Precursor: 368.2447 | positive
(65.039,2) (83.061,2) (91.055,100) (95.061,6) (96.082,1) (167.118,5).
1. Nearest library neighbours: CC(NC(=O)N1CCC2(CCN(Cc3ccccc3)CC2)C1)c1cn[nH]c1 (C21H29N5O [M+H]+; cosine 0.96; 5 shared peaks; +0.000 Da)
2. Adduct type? [M+H]+
3. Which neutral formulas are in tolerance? C21H29N5O (+0.6 ppm), C17H34FNO6 (+1.1 ppm), C18H38FNOS2 (-1.3 ppm), C15H34ClN5O3 (+6.6 ppm); 23 CHNOPSFCl formulas within 10 ppm
4. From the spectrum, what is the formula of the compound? C21H29N5O
5. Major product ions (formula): 167.118 C9H15N2O+, 95.061 C5H7N2+, 91.055 C7H7+
6. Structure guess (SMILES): Cc1n[nH]cc1CNC(=O)N1CCC2(CCN(Cc3ccccc3)CC2)C1
7. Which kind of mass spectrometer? Bruker timsTOF Pro 2
8. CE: 60 eV
9. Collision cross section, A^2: 196.1
